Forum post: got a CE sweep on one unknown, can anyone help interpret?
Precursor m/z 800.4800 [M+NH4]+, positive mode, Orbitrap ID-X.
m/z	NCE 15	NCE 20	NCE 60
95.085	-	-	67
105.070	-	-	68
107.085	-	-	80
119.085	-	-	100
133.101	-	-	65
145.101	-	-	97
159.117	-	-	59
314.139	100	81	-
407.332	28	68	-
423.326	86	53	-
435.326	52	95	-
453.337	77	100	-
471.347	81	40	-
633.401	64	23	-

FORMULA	C41H66O14
CLASS	Terpene glycosides
NP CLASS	Terpenoids; Triterpenoids; Oleanane triterpenoids
SMILES	CC1(C)CCC2(C(=O)OC3OC(CO)C(O)C(O)C3O)CCC3(C)C(=CCC4C5(C)CC(O)C(OC6OCC(O)C(O)C6O)C(C)(CO)C5CCC43C)C2C1
NAME	3-Ara-28-Glc-Bayogenin
MAIN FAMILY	Fabaceae
